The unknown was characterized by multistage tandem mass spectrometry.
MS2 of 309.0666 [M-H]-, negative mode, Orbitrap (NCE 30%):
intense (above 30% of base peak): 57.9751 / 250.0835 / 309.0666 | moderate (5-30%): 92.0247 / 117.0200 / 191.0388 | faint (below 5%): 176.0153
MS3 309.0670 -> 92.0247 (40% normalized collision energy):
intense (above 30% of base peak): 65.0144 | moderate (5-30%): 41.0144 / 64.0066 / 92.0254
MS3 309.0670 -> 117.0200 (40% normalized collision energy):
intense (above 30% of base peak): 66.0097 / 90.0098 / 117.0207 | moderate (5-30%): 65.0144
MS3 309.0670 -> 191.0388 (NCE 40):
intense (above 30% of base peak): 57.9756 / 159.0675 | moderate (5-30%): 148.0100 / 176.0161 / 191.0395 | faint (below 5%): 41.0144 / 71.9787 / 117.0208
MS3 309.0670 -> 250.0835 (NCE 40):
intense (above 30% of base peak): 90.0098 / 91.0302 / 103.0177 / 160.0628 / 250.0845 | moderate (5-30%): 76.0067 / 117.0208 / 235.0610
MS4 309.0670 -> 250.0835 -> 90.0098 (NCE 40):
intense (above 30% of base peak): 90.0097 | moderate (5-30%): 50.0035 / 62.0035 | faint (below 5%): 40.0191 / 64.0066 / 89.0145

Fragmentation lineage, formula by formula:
C13H9N8S- -(C9H7N5S)-> C4H2N3-
C13H9N8S- -(C8H8N4S)-> C5HN4-
C13H9N8S- -(C5H2N4)-> C8H7N4S-
C13H9N8S- -(CHNS)-> C12H8N7- -(C8H8N4)-> C4N3-
1. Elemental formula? C13H10N8S
2. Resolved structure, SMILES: Cn1c(Sc2ncc(C#N)c(N)n2)nnc1-c1ccncc1
